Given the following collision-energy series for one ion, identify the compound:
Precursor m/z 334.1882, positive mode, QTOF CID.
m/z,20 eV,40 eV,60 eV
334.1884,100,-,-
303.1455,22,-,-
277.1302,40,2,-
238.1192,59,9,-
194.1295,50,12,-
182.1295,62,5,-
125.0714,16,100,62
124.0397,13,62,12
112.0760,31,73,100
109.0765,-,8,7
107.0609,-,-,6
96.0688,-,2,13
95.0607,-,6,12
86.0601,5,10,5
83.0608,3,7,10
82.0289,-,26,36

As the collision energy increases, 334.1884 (C16H24N5O3+) gives way to 112.0760 (C6H10NO+) as the dominant ion.
Question: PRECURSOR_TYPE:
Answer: [M+H]+
Question: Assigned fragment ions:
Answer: 303.1455 C15H19N4O3+; 277.1302 C13H17N4O3+; 238.1192 C11H16N3O3+; 194.1295 C10H16N3O+; 182.1295 C9H16N3O+; 125.0714 C6H9N2O+; 124.0397 C6H6NO2+; 112.0760 C6H10NO+
Question: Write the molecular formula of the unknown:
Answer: C16H23N5O3
Question: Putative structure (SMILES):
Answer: Cc1noc(C)c1C(=O)NCC1OCCN(C)C1c1ccnn1C
